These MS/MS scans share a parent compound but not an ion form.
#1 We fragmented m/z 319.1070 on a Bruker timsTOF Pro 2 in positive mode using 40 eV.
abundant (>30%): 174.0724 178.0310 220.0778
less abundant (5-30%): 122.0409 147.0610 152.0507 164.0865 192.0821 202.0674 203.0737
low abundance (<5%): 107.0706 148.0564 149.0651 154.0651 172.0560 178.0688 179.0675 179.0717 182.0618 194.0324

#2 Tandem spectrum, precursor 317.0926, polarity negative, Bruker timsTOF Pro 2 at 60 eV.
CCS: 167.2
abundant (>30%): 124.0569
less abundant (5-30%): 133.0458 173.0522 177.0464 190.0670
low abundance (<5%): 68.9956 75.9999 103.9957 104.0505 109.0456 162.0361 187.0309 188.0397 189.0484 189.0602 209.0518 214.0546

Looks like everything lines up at 318.0997 from 319.1070 as [M+H]+; 318.0999 from 317.0926 as [M-H]- neutral.
formula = C14H14F4N2O2
fragments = from the [M+H]+ precursor, 220.0778 C12H11FNO2+, 203.0737 C12H10FNO+, 192.0821 C11H11FNO+, 178.0310 C9H5FNO2+, 152.0507 C8H7FNO+
smiles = Cc1c(F)cc(C(=O)NCC(F)(F)F)cc1NC(=O)C1CC1
name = 3-cyclopropaneamido-5-fluoro-4-methyl-N-(2,2,2-trifluoroethyl)benzamide
